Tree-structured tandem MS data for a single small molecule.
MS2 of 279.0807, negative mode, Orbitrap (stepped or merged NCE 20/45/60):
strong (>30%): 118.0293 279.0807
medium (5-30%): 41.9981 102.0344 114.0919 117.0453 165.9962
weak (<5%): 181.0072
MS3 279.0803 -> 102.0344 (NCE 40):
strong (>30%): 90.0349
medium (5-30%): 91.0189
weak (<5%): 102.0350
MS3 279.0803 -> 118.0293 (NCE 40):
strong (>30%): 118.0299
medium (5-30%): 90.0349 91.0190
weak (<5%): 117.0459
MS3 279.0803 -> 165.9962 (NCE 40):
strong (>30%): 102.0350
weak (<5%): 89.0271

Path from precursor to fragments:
C13H15N2O3S- -(C6H11NO3S)-> C7H4N-
C13H15N2O3S- -(C6H11NO)-> C7H4NO2S-
adduct: [M-H]-
formula: C13H16N2O3S
smiles: CC(C)CCC(=O)NS(=O)(=O)c1cccc(C#N)c1
